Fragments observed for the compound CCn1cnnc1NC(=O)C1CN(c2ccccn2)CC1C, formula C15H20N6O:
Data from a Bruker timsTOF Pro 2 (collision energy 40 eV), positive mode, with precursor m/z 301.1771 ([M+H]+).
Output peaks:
- 0-5%: 95.0607 [C5H7N2+], 119.0612 [C7H7N2+], 156.0684 [C10H8N2+]
- 5-30%: 78.0345 [C5H4N+], 107.0606 [C6H7N2+], 113.0829 [C4H9N4+], 144.0800 [C10H10N+], 146.0843 [C9H10N2+], 174.0792 [C8H8N5+]
- 30-100%: 161.1081 [C10H13N2+], 171.0920 [C11H11N2+], 189.1027 [C11H13N2O+]
